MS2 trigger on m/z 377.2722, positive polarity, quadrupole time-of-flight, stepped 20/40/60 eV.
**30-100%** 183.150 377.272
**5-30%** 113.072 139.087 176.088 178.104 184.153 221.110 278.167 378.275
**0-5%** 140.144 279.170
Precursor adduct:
[M+H]+
From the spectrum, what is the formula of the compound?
C21H33FN4O
Q: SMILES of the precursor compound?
CC1CCCCN1CCCNC(=O)NCC1CCN(c2ccc(F)cc2)C1
